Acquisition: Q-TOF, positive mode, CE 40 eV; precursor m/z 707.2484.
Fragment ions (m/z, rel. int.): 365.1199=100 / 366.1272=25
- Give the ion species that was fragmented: [2M+Na]+
- What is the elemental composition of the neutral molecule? C15H17F3N4O2
